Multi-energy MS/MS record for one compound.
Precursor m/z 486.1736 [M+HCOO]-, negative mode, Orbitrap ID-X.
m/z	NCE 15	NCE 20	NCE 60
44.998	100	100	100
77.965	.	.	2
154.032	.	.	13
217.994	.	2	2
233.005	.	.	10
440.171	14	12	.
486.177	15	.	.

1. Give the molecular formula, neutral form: C20H31N3O4S2
2. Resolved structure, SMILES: CC1CCC(NC(=O)C2CCN(S(=O)(=O)c3cc(C(=O)N(C)C)cs3)CC2)CC1
3. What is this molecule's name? 1-{[4-(DIMETHYLCARBAMOYL)THIOPHEN-2-YL]SULFONYL}-N-(4-METHYLCYCLOHEXYL)PIPERIDINE-4-CARBOXAMIDE
